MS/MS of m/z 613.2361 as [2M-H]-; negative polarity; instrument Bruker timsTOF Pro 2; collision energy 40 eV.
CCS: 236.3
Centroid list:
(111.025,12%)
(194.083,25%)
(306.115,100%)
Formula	C16H18FNO4
Fragments	306.115 C16H17FNO4-; 111.025 C6H4FO-
Smiles	O=C(O)C1CC1C(=O)N1CCC(Oc2ccc(F)cc2)CC1
